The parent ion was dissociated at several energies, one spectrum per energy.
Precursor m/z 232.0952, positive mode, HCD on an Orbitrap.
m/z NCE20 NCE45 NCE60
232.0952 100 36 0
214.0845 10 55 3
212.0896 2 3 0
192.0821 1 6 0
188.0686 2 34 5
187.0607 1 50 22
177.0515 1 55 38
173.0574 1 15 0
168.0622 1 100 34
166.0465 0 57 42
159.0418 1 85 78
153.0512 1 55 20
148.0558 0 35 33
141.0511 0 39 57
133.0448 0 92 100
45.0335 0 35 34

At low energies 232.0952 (C11H13F3NO+) dominates the spectrum; 133.0448 (C9H6F+) does so at high energies.
1. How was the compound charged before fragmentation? [M+H]+
2. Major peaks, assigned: 214.0845 C11H11F3N+; 188.0686 C9H9F3N+; 187.0607 C9H8F3N+; 177.0515 C11H7F2+; 173.0574 C9H8F3+; 168.0622 C9H8F2N+; 166.0465 C9H6F2N+; 159.0418 C8H6F3+
3. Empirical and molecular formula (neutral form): C11H12F3NO
4. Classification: Morpholines
5. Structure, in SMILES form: FC(F)(F)c1cccc(C2CNCCO2)c1
6. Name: Flumexadol
